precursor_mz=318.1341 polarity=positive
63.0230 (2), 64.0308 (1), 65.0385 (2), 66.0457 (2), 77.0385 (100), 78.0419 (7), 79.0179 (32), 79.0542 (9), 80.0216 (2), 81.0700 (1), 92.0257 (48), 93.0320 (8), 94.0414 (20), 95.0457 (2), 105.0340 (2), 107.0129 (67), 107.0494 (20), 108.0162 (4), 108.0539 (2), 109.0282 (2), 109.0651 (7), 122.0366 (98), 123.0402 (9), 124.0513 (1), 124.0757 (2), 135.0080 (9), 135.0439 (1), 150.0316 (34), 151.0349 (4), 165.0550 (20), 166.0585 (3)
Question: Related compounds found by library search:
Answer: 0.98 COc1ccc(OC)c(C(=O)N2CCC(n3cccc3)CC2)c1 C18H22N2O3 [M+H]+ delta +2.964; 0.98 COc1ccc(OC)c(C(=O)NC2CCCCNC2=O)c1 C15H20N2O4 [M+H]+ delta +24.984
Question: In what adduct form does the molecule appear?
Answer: [M+H]+
Question: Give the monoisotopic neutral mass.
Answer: 317.1263
Question: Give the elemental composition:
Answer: C17H19NO5
Question: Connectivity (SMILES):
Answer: COc1cc(NC(=O)c2cc(OC)ccc2OC)cc(OC)c1
Question: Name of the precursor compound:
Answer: N-(3,5-dimethoxyphenyl)-2,5-dimethoxybenzamide
Question: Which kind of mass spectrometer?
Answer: Bruker timsTOF Pro 2
Question: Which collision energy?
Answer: 60 eV
Question: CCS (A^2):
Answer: 176.6
